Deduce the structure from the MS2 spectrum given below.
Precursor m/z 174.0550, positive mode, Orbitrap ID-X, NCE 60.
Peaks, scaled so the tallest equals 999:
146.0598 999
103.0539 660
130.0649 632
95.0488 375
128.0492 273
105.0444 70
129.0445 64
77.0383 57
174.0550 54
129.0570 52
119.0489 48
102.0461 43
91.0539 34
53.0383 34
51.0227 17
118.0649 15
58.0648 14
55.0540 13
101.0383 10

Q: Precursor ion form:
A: [M+H]+
Q: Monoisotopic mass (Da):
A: 173.0477
Q: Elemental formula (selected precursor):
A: C10H8NO2+
Q: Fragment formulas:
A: 146.0598 C9H8NO+, 130.0649 C9H8N+, 129.0570 C9H7N+, 128.0492 C9H6N+, 77.0383 C6H5+
Q: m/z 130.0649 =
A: C9H8N+
Q: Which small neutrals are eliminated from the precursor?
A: CO (carbon monoxide) to 146.0598; CO2 (carbon dioxide) to 130.0649; CH2O2 (formic acid (or H2O + CO)) to 128.0492
Q: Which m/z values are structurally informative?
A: 77.0383 = phenyl
Q: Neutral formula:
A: C10H7NO2
Q: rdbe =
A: 8
Q: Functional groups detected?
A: carboxylic acid, benzene ring, pyridine
Q: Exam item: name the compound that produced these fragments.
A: Isoquinoline-4-carboxylic acid
Q: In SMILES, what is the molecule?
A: O=C(O)c1cncc2ccccc12
